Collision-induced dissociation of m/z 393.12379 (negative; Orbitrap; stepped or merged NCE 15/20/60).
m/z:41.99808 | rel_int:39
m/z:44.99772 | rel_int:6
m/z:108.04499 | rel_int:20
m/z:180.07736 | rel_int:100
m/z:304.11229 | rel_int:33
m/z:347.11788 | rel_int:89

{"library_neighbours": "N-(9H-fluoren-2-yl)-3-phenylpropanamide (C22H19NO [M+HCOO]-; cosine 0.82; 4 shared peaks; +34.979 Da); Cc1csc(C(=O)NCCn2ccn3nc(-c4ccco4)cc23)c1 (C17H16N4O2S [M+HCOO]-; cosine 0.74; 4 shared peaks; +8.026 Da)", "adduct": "[M+HCOO]-", "formula": "C16H20N4O3S", "diagnostic_ions": "41.99808 = cyanate", "smiles": "CC(Cc1ccsc1)NC(=O)NCc1cn(C2CC2)c(=O)[nH]c1=O"}
